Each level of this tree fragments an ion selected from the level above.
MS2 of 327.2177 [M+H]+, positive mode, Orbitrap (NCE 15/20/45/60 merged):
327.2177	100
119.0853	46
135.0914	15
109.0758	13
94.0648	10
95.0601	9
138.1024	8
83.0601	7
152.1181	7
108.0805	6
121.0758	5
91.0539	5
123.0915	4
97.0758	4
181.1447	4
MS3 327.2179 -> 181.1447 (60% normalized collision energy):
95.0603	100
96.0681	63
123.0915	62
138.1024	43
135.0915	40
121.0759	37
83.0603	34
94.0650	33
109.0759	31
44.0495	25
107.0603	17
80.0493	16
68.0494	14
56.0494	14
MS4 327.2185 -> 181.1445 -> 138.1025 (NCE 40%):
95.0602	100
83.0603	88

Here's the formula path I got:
C19H27N4O+ -(C10H10O)-> C9H17N4+ -(C2H5N)-> C7H12N3+
{"formula": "C19H26N4O", "smiles": "CCc1cccc(CC(=O)NCC2CNCC2c2cncn2C)c1", "name": "rac-2-(3-ethylphenyl)-N-{[(3R,4R)-4-(1-methyl-1H-imidazol-5-yl)pyrrolidin-3-yl]methyl}acetamide"}
